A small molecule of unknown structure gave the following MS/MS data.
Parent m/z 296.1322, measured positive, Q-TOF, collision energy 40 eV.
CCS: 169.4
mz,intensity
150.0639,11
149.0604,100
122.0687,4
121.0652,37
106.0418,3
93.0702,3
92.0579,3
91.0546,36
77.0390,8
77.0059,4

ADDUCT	[M+H]+
FORMULA	C15H21NO3S
SMILES	COc1cc(C(=O)N2CCS(=O)C(C)(C)C2)ccc1C
